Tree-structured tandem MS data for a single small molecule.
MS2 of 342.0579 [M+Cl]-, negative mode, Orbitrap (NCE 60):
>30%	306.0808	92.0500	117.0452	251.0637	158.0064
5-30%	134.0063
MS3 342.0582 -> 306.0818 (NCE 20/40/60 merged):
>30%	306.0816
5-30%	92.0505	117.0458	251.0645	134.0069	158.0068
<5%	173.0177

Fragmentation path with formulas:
C16H13ClN5S- -(ClH)-> C16H12N5S-
Q: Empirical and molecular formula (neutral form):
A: C16H13N5S
Q: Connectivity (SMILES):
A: Nc1[nH]nc(Nc2ccccc2)c1-c1nc2ccccc2s1
